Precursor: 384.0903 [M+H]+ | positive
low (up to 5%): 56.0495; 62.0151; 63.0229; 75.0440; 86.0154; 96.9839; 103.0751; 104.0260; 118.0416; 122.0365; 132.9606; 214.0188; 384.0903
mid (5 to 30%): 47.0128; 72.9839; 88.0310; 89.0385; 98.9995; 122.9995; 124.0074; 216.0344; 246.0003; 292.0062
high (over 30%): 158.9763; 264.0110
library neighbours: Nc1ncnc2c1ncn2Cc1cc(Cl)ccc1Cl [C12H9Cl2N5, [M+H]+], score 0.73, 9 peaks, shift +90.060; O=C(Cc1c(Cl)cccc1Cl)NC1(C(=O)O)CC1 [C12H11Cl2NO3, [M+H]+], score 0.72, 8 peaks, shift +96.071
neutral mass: 383.0820
formula: C15H24Cl2NO4P
class: Benzene and substituted derivatives / Halobenzenes
groups: secondary amine; benzene ring; aryl chloride
smiles: CCOC(OCC)P(=O)(O)CCCNCc1ccc(Cl)c(Cl)c1
instrument: Orbitrap ID-X, MSn scans merged into one pseudo-MS2
collision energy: merged NCE 15/20/40/60
